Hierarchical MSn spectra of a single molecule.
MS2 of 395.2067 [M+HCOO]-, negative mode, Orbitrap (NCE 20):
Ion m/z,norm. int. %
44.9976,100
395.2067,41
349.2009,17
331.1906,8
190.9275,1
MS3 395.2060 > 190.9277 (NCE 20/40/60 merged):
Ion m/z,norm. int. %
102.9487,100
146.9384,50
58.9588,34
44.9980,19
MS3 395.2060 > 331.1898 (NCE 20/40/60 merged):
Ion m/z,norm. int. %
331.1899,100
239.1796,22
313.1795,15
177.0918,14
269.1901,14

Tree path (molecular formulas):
C21H31O7- -(CH4O3)-> C20H27O4-
1. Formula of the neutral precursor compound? C20H30O5
2. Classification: Lipids and lipid-like molecules > Prenol lipids > Diterpenoids
3. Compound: kamebakaurin
4. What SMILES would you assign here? C=C1C(=O)C23C(O)CC4C(C)(C)CCC(O)C4(CO)C2CCC1C3O
5. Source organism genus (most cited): Isodon
